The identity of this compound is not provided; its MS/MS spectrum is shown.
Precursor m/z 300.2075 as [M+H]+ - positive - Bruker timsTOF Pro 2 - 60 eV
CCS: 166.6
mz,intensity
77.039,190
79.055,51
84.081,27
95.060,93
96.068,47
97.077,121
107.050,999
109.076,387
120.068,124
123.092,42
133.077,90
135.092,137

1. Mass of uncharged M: 299.1998
2. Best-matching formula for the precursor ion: C18H26N3O+
3. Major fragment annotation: 135.092 C8H11N2+; 120.068 C7H8N2+; 109.076 C6H9N2+; 107.050 C7H7O+; 77.039 C6H5+
4. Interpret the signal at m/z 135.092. C8H11N2+
5. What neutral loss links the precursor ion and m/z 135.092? C10H15NO
6. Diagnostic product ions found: 107.050 = hydroxybenzyl; 77.039 = phenyl
7. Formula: C18H25N3O
8. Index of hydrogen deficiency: 8
9. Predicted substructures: phenol, secondary amine, benzene ring, imidazole
10. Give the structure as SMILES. Cc1cn2c(n1)CCC(NC(C)CCc1ccc(O)cc1)C2
